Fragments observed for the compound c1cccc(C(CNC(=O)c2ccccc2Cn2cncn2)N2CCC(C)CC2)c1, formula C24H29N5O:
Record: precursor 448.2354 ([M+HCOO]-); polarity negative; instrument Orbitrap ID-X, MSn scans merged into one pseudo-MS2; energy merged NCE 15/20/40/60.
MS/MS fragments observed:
68.0249; 100 [C2H2N3-] | 402.2302; 75 [C24H28N5O-] | 44.9977; 29
